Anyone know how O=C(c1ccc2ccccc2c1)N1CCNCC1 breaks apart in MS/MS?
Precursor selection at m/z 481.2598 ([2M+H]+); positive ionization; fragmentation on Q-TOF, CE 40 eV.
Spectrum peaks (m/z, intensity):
m, 5–30 %: 241.136,127.055
s, > 30 %: 155.049
